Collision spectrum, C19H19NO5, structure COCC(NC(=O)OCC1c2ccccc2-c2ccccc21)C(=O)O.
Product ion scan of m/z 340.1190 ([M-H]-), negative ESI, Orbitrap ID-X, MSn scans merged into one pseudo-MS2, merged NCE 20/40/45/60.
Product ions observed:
118.0504:999[C4H8NO3-] 144.0294:991[C5H6NO4-] 41.9981:218[CNO-] 100.0397:69[C4H6NO2-] 42.0347:53[C2H4N-] 75.0080:51
